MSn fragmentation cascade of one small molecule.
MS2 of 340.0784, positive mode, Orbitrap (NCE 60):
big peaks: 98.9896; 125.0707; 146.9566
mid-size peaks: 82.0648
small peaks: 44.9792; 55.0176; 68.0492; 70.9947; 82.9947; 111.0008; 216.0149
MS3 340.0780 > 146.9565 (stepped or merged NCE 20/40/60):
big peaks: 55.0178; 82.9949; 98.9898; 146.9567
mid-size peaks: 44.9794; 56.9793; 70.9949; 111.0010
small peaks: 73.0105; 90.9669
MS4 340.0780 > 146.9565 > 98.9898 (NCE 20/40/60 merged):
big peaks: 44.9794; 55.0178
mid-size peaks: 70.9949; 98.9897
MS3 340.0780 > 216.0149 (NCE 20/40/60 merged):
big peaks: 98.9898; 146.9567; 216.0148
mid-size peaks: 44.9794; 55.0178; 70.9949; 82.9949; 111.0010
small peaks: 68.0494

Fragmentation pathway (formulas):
C14H18N3O3S2+ -(C10H15N3O)-> C4H3O2S2+ -(OS)-> C4H3OS+
C14H18N3O3S2+ -(C6H8N2O)-> C8H10NO2S2+
{"adduct": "[M+H]+", "formula": "C14H17N3O3S2", "smiles": "Cc1cc(C)nc(OC2CCN(S(=O)(=O)c3cccs3)C2)n1"}
